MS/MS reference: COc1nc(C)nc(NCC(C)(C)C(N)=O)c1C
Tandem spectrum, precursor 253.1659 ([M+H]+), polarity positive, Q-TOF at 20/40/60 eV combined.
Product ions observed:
strong (>30%): 253.166 236.140 166.098
medium (5-30%): 208.145
weak (<5%): 81.021
